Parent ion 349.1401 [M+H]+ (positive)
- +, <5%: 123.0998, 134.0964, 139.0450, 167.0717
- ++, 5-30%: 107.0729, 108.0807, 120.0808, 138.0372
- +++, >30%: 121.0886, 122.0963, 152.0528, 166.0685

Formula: C18H24N2OS2
Precursor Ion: C18H25N2OS2+
Smiles: c1(SCOCSc2ccc(N(C)C)cc2)ccc(N(C)C)cc1
Instrument: Orbitrap ID-X
Collision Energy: NCE 60%
